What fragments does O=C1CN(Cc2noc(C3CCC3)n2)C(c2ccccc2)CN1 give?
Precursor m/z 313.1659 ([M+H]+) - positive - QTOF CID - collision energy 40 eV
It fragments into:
-----
189.104 : 2
161.109 : 2
132.081 : 100
130.065 : 13
120.081 : 10
117.057 : 10
115.054 : 5
105.070 : 13
-----
CCS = 177.0
